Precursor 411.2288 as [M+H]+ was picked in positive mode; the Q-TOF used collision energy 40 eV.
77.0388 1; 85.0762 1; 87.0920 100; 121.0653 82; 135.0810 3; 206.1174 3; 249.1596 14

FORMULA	C24H30N2O4
SMILES	COc1ccc(CCC(=O)N2CCN(C(=O)CCc3ccc(OC)cc3)CC2)cc1
NAME	3-(4-methoxyphenyl)-1-{4-[3-(4-methoxyphenyl)propanoyl]piperazin-1-yl}propan-1-one
